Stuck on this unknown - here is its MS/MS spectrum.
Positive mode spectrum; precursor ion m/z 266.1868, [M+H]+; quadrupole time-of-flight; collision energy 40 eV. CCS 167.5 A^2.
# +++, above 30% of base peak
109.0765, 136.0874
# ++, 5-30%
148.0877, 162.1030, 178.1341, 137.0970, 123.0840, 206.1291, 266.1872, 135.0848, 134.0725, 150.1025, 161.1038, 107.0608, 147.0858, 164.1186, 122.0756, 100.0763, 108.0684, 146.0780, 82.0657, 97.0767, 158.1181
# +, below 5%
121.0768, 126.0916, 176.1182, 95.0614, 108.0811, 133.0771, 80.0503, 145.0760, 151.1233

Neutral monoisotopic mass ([M+H]+): 266.1868 - 1.0073 = 265.1795 Da
Within 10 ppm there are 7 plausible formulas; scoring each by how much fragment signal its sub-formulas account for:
C7H23N9S -0.7 ppm, 5%
C14H23N3O2 +1.9 ppm, 84%
C11H24FN3O3 -2.4 ppm, 8%
C7H20FN9O +7.7 ppm, 45%
The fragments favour C14H23N3O2 (+1.9 ppm; RDBE 5).
What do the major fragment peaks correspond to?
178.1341 C10H16N3+, loss of C4H8O2
162.1030 C9H12N3+, loss of C5H12O2
148.0877 C8H10N3+, loss of C6H14O2
136.0874 C7H10N3+, loss of C7H14O2
109.0765 C6H9N2+, loss of C8H15NO2
Parts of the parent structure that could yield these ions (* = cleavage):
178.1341 *N(CC(*)(C)C)c1nc(C)cnc1C
148.0877 *CN(C*)c1nc(C)cnc1C
109.0765 *c1nc(C)cnc1C
Our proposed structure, COCC1CN(c2nc(C)cnc2C)CC(C)(C)O1, matches the formula C14H23N3O2.
